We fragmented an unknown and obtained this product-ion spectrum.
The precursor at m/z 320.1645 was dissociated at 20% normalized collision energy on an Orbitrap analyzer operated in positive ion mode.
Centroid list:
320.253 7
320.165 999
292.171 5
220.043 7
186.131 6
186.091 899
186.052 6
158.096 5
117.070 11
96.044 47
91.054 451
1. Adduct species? [M+H]+
2. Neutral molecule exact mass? 319.1572
3. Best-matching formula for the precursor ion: C21H22NO2+
4. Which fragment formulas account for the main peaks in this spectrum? 186.091 C12H12NO+; 96.044 C5H6NO+; 91.054 C7H7+
5. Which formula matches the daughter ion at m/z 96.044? C5H6NO+
6. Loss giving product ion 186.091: C9H10O
7. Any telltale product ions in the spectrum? 91.054 = benzyl/tropylium
8. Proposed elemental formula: C21H21NO2
9. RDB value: 12
10. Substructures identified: ketone, methoxy, tertiary amine, benzene ring, pyrrolidine
11. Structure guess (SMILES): COc1cccc(C2CC3C(=O)C=CC2N3Cc2ccccc2)c1
